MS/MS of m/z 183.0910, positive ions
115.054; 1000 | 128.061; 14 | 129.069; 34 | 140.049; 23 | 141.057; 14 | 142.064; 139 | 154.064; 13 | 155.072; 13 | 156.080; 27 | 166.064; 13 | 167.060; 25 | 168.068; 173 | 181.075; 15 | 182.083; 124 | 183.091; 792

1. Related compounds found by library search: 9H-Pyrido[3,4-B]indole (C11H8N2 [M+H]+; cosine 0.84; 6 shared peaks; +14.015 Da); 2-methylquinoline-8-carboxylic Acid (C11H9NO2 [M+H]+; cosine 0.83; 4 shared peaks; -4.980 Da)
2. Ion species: [M+H]+
3. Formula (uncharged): C12H10N2
4. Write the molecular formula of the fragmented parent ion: C12H11N2+
5. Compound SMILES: Cc1nccc2c1[nH]c1ccccc12
6. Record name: Harman
7. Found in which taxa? Passiflora incarnata, Tribulus terrestris, Passiflora edulis and 33 more
8. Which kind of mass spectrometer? Orbitrap ID-X
9. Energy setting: 60% (normalized)
